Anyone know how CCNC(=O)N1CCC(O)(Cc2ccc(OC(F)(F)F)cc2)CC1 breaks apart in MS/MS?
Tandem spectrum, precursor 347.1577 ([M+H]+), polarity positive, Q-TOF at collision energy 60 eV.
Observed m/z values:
[175.0374,100] = C8H6F3O+, [214.0514,36], [115.0553,34], [127.0551,26], [109.0459,25], [201.0489,24], [130.0664,24], [128.0632,18], [103.0549,16], [131.0738,13], [189.0529,13] = C9H8F3O+, [129.0704,12] = C10H9+, [187.0376,11] = C9H6F3O+, [199.0375,11] = C10H6F3O+, [82.0664,9] = C5H8N+, [135.0614,9], [141.0710,7], [133.0460,7], [213.0534,7] = C11H8F3O+, [216.0639,7] = C10H9F3NO+
CCS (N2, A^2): 183.8
